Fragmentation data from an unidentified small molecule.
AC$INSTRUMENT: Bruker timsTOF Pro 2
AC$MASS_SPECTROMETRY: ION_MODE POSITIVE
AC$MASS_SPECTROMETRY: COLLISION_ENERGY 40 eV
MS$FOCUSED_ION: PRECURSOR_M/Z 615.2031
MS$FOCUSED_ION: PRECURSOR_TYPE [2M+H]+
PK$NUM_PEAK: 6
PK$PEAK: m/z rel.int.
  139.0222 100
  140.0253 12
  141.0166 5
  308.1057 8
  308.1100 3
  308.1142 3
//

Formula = C14H17N3O3S
Smiles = Cc1noc(C2CC(O)CN2C(=O)c2cc(C)sc2C)n1
